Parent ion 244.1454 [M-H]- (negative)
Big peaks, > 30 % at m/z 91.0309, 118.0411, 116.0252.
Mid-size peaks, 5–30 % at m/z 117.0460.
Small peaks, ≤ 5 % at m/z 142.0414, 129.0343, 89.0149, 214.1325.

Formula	C14H19N3O
Precursor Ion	C14H18N3O-
Groups	alcohol, nitrile, pyridine
Smiles	N#Cc1ccc(NC2CCCCC2CCO)nc1
Instrument	Bruker timsTOF Pro 2
Collision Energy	60 eV
Ccs	159.6
